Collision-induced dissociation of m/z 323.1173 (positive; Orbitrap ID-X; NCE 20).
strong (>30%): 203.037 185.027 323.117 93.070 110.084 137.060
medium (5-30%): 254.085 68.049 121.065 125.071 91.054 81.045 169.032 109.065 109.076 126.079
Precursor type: [M+H]+. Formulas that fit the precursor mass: C8H17F3N4O6 (0.0 ppm), C14H18N4O3S (+0.2 ppm), C15H11FN8 (+3.0 ppm), C13H22O7S (+4.3 ppm), C16H19ClN2O3 (+5.0 ppm); 30 CHNOPSFCl formulas within 5 ppm. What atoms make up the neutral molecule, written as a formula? C14H18N4O3S. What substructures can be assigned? methoxy; sulfonamide; benzene ring; pyrrolidine. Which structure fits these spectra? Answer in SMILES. COc1ccc(C)cc1S(=O)(=O)N1CCC(n2ccnn2)C1.
